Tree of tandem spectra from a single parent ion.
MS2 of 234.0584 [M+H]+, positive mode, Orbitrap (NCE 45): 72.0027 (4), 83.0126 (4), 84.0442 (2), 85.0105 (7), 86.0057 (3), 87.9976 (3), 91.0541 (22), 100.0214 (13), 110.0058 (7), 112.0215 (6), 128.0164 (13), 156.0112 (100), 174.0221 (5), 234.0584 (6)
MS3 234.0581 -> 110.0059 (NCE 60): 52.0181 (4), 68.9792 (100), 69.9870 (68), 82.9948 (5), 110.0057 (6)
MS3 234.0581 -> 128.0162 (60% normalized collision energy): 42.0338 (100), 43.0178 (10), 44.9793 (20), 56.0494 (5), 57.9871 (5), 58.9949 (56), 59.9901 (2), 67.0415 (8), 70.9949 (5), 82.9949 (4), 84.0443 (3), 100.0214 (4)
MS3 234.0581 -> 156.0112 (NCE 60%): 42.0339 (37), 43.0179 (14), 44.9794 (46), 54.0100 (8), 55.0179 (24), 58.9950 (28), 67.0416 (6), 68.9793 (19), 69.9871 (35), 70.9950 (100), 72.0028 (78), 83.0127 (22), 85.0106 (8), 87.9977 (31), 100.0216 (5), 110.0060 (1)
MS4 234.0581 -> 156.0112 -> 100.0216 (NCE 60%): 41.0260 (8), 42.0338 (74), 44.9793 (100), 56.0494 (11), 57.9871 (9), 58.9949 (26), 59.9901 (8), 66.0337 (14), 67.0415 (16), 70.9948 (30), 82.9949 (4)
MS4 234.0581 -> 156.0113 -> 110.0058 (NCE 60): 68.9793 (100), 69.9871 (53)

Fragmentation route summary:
C12H12NO2S+ -(C7H8O2)-> C5H4NS+
C12H12NO2S+ -(C7H6O)-> C5H6NOS+
C12H12NO2S+ -(C6H6)-> C6H6NO2S+ -(C2O2)-> C4H6NS+
C12H12NO2S+ -(C6H6)-> C6H6NO2S+ -(CH2O2)-> C5H4NS+
1. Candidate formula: C12H11NO2S
2. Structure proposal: Cc1nc(Cc2ccccc2)sc1C(=O)O
